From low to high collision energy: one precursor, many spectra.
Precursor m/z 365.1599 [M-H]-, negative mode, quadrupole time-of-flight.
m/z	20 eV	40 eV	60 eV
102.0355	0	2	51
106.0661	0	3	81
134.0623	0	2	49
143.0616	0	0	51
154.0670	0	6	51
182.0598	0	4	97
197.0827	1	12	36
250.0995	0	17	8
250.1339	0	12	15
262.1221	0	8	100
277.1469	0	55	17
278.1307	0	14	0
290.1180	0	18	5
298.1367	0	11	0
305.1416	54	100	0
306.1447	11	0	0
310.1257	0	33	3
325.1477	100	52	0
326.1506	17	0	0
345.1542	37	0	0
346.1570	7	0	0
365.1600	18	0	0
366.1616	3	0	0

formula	C18H21F3N4O
smiles	c1c(Nc2cccc(NC(=O)C3CCCCC3C(F)(F)F)c2)cnn1C
